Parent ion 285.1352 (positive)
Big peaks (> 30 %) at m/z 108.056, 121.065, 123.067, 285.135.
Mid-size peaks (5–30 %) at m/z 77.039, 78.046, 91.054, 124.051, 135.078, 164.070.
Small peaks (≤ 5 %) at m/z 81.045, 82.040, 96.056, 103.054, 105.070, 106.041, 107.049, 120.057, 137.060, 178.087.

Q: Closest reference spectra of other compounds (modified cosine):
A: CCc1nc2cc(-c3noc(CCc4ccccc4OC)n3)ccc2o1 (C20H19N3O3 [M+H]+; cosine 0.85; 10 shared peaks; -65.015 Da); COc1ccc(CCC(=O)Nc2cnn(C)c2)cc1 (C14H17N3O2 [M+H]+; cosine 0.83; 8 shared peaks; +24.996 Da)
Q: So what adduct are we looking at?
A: [M+H]+
Q: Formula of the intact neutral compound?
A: C15H16N4O2
Q: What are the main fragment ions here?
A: 123.067 C5H7N4+, 121.065 C8H9O+, 91.054 C7H7+, 78.046 C6H6+, 77.039 C6H5+
Q: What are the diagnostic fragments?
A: 121.065 = methoxybenzyl, 107.049 = hydroxybenzyl, 91.054 = benzyl/tropylium, 77.039 = phenyl
Q: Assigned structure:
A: n1c(-c2cnn(C)c2)noc1CCc1ccc(OC)cc1
Q: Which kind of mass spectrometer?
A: Bruker timsTOF Pro 2
Q: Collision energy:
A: stepped 20/40/60 eV
Q: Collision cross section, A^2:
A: 174.8
